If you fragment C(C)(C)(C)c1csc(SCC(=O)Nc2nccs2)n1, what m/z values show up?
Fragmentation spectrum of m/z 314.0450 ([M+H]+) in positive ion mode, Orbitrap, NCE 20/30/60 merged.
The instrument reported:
Large (> 30 %): m/z 101.017 102.967 186.041 214.035
Medium (5–30 %): m/z 58.995 314.045
Small (≤ 5 %): m/z 93.070 113.017 113.042 141.012
